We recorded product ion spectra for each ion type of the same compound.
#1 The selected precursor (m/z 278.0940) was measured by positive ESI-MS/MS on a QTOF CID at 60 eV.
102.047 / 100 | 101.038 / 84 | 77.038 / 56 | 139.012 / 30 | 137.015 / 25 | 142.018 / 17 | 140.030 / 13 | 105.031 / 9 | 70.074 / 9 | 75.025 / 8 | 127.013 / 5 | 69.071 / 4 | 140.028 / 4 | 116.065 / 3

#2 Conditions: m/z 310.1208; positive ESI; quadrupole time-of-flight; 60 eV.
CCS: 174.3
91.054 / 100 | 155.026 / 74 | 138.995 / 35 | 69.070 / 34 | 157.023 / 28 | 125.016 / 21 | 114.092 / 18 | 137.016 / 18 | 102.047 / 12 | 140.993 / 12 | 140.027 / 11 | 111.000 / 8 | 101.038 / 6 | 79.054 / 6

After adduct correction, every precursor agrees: 309.1129 from 278.0940 as [M+H-CH3OH]+; 309.1135 from 310.1208 as [M+H]+.
{"formula": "C16H20ClNO3", "fragments": "from the [M+H-CH3OH]+ precursor, 137.015 C8H6Cl+, 102.047 C8H6+, 101.038 C8H5+, 77.038 C6H5+, 75.025 C6H3+", "smiles": "COC(=O)CC(NC(=O)C1CCCC1)c1ccc(Cl)cc1", "name": "methyl 3-(4-chlorophenyl)-3-(cyclopentylformamido)propanoate"}
